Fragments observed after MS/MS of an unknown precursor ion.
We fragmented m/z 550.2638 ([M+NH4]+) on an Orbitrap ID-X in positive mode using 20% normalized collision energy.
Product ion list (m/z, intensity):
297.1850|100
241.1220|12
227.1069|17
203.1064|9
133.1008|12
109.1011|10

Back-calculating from [M+NH4]+, 550.2638 - 18.0338 yields a neutral mass of 532.2300 Da.
Only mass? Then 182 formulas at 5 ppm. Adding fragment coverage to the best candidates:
C34H38Cl2O 0.0 ppm, 100%
C33H38ClO2P +0.3 ppm, 100%
C27H31F3N4O4 +0.4 ppm, 100%
C25H28N10O4 +0.9 ppm, 100%
C28H36O10 -1.6 ppm, 100%
Candidate C28H36O10 preferred (-1.6 ppm, RDBE 11); candidates such as C34H38Cl2O achieve the same coverage only with more heteroatom kinds.
Here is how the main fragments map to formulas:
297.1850 C20H25O2+, loss of C8H15NO8
241.1220 C16H17O2+, loss of C12H23NO8
227.1069 C15H15O2+, loss of C13H25NO8
203.1064 C13H15O2+, loss of C15H25NO8
133.1008 C10H13+, loss of C18H27NO10
109.1011 C8H13+, loss of C20H27NO10
Can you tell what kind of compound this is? Prenol lipids / Terpene lactones
Taken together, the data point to Dehydroandrographolide succinate (C28H36O10; C=C1CCC2C(C)(COC(=O)CCC(=O)O)C(OC(=O)CCC(=O)O)CCC2(C)C1C=CC1=CCOC1=O).
